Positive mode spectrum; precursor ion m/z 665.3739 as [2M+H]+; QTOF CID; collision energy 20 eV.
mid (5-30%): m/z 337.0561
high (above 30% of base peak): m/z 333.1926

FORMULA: C17H24N4O3
FRAGMENTS: 333.1926 C17H25N4O3+
RDBE: 8
